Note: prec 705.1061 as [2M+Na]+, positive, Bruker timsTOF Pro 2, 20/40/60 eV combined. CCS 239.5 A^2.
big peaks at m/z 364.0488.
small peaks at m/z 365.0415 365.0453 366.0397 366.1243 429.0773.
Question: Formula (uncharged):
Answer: C15H11N5O3S
